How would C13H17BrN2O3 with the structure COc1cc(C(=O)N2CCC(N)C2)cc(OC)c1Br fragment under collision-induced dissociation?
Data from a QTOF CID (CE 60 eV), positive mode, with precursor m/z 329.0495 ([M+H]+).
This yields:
- INTERMEDIATE: 77.039, 78.047, 108.057
- DOMINANT: 154.949, 156.929, 169.937, 184.924, 199.947
